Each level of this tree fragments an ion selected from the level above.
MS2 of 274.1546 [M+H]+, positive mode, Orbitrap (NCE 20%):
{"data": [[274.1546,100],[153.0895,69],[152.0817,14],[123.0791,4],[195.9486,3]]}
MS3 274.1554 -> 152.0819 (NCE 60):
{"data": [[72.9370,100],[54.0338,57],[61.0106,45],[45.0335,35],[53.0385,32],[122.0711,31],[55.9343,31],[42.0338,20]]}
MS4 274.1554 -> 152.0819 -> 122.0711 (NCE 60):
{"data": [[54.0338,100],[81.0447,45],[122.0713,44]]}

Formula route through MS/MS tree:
C15H20N3O2+ -(C8H10O)-> C7H10N3O+ -(CH2O)-> C6H8N3+
{"formula": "C15H19N3O2", "smiles": "CCc1ccccc1OCc1nnc2n1CCOCC2"}
